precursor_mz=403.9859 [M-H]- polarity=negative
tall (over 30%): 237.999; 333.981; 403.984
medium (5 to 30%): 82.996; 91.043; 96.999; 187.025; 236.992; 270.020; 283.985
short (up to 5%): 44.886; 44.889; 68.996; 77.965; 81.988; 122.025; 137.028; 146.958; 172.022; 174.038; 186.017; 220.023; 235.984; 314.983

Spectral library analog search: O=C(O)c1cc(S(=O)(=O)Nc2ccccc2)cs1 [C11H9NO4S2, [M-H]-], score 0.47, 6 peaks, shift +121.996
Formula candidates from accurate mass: C13H9F6NO3S2 (+0.9 ppm), C11H11Cl2F2N3O7 (-2.6 ppm), C15H11Cl2F2N3O2S (+3.6 ppm); 102 CHNOPSFCl formulas within 5 ppm
Composition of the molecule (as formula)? C13H9F6NO3S2
Functional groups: alcohol; aniline nitrogen; sulfonamide; benzene ring; thiophene; trifluoromethyl
What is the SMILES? O=S(=O)(Nc1ccc(C(O)(C(F)(F)F)C(F)(F)F)cc1)c1cccs1
Instrument: Orbitrap ID-X, MSn scans merged into one pseudo-MS2
CE: merged NCE 20/40/45/60
